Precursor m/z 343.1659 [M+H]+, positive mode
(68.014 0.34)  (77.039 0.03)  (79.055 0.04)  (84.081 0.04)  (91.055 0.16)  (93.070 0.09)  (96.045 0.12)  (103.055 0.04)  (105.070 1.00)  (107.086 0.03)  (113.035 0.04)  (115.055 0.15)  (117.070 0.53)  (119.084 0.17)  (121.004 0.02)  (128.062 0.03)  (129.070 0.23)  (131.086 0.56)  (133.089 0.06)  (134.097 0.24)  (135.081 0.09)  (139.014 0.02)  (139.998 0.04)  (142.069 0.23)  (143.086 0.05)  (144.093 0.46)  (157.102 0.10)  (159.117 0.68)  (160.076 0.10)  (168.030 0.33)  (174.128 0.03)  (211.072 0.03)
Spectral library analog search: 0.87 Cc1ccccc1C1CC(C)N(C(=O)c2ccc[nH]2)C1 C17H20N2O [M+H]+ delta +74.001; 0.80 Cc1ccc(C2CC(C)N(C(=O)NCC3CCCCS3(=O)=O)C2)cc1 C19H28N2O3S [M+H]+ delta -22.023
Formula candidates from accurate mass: C12H22N8O2S (-0.1 ppm), C13H28Cl2N4O2 (-0.9 ppm), C19H22N2O4 (+1.9 ppm), C15H29F2O2PS (-2.3 ppm), C13H24F2N2O6 (-4.7 ppm); 56 CHNOPSFCl formulas within 10 ppm
Suggest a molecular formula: C19H22N2O4
Fragment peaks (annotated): 168.030 C7H6NO4+, 159.117 C12H15+, 144.093 C11H12+, 134.097 C9H12N+, 131.086 C10H11+, 117.070 C9H9+, 105.070 C8H9+, 68.014 C3H2NO+
Diagnostic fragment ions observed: 91.055 = benzyl/tropylium
Total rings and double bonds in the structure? 10
List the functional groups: ester; amide; benzene ring; pyrrolidine
What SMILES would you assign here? CCOC(=O)c1cc(C(=O)N2CC(c3ccc(C)cc3)CC2C)on1
Instrument: Bruker timsTOF Pro 2
Which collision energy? 40 eV
Collision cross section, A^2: 190.8
